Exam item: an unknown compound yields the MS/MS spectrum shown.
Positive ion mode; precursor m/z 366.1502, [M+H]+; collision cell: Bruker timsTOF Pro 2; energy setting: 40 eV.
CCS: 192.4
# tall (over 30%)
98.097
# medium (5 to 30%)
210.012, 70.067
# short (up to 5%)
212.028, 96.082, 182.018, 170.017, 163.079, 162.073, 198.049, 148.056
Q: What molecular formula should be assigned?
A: C17H21ClFN5O
Q: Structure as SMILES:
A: Cc1c(C(=O)N(C)C2CCCN(C)C2)nnn1-c1ccc(F)c(Cl)c1
Q: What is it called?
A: 1-(3-chloro-4-fluorophenyl)-N,5-dimethyl-N-(1-methylpiperidin-3-yl)-1H-1,2,3-triazole-4-carboxamide
